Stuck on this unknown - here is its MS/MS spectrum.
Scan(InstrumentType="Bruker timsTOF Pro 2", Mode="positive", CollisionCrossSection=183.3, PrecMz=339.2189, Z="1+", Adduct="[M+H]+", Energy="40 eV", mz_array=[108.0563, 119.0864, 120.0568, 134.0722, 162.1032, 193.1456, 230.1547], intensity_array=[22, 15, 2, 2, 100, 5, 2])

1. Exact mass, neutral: 338.2107
2. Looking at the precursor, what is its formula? C20H27N4O+
3. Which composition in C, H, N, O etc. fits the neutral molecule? C20H26N4O
4. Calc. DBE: 10
5. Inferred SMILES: Cc1cccc(C)c1CC(=O)N(C)CC1CCCN1c1cccnn1
